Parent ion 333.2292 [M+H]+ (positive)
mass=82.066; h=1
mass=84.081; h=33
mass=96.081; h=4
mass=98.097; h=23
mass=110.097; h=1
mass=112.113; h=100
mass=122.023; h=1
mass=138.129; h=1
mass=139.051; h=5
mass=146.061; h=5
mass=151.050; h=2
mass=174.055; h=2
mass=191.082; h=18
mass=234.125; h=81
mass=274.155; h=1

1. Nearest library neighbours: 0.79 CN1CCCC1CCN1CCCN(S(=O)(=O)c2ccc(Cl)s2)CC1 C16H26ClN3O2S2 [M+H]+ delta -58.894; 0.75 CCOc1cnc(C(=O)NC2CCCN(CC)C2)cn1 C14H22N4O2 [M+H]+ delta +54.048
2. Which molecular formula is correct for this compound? C18H28N4O2
3. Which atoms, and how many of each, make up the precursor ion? C18H29N4O2+
4. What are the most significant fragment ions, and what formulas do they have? 234.125 C12H16N3O2+; 112.113 C7H14N+; 84.081 C5H10N+
5. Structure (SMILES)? CN1CCCC1CCN1CCC(Oc2ccnc(C(N)=O)c2)CC1
6. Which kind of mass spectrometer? Bruker timsTOF Pro 2
7. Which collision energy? 40 eV
8. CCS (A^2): 175.1
